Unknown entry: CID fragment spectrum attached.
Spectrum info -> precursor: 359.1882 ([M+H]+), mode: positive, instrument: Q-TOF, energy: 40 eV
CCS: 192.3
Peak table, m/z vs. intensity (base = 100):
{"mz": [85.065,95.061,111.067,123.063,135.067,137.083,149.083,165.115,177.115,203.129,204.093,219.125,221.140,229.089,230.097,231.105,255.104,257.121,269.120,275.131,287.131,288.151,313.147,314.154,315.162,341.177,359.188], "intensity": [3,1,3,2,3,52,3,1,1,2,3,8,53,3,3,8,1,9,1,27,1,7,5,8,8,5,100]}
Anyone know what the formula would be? C19H23FN4O2
Output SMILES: Fc1ccc(C2CN(c3nccc(NC4CCCOC4)n3)CCO2)cc1
